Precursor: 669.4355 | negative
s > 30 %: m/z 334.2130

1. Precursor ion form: [2M-H]-
2. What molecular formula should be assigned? C18H29N3O3
3. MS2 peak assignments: 334.2130 C18H28N3O3-
4. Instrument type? Bruker timsTOF Pro 2
5. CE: 20 eV
6. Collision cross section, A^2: 259.2
